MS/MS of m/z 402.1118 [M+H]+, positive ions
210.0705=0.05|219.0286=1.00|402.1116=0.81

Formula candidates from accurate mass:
C17H21FNO7P (+1.4 ppm), C20H20FN3OS2 (+3.3 ppm), C18H20N5O2PS (-7.5 ppm); 175 CHNOPSFCl formulas within 10 ppm
Molecular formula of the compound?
C20H20FN3OS2
Any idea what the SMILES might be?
c1nc(N2CCN(C(=O)c3cc(C)c(-c4ccc(F)cc4)s3)CC2)sc1C
Instrument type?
Bruker timsTOF Pro 2
CE:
20 eV
Collision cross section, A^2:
195.8
